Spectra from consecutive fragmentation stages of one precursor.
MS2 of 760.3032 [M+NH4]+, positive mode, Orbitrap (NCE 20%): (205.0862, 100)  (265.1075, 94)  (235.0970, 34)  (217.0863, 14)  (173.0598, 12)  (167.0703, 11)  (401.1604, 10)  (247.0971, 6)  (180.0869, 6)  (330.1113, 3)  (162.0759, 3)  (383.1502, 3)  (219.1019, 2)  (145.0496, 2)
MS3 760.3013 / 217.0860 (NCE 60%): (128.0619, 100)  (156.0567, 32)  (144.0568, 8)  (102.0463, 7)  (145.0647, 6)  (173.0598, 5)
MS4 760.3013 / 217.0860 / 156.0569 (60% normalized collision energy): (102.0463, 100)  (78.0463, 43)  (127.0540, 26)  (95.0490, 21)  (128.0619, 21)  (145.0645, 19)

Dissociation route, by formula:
C34H50NO18+, minus C21H37NO15 gives C13H13O3+, minus C2H5O2 gives C11H8O+
Formula: C34H46O18
Class: Lignans, neolignans and related compounds > Lignan glycosides
Np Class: Shikimates and Phenylpropanoids / Lignans
Name: Liriodendrin
Smiles: OC1C(CO)OC(Oc2c(OC)cc(C3OCC4C(c5cc(OC)c(OC6OC(CO)C(O)C(O)C6O)c(OC)c5)OCC34)cc2OC)C(O)C1O
Reported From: Eleutherococcus senticosus, Viscum album, among others
